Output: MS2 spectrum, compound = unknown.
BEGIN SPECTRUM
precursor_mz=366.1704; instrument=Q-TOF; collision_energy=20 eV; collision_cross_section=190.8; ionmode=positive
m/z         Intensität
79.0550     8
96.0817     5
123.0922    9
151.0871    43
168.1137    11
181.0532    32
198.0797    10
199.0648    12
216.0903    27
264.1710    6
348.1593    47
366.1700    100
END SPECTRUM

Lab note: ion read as [M+Na]+, so M = 366.1704 - 22.9892 = 343.1812 Da.
Taking C18H22FN5O from the 36 candidates at 10 ppm (+1.0 ppm error, RDBE 10).
Fragment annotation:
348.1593 C18H20FN5Na+, loss of water (H2O)
216.0903 C10H12FN3Na+, loss of C8H10N2O
199.0648 C10H9FN2Na+, loss of C8H13N3O
151.0871 C8H11N2O+, loss of C10H11FN3Na
123.0922 C7H11N2+, loss of C11H11FN3NaO
96.0817 C6H10N+, loss of C12H12FN4NaO
Fragment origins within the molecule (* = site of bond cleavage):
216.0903 *CC1CC(F)CN1Cc1cncnc1
151.0871 *N(C)C(=O)c1cncc(C)c1
Structure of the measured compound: N-{[(2S,4S)-4-fluoro-1-[(pyrimidin-5-yl)methyl]pyrrolidin-2-yl]methyl}-N,5-dimethylpyridine-3-carboxamide, C18H22FN5O, Cc1cncc(C(=O)N(C)CC2CC(F)CN2Cc2cncnc2)c1.
